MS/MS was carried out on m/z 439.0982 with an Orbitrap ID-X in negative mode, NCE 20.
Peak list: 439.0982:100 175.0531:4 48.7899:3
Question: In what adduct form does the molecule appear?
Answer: [M-H]-
Question: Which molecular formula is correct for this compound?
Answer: C17H23F3N2O4S2
Question: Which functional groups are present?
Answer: sulfonamide; benzene ring; piperidine; trifluoromethyl
Question: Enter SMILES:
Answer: O=S(=O)(Cc1ccc(C(F)(F)F)cc1)NCC1CCN(S(=O)(=O)C2CC2)CC1
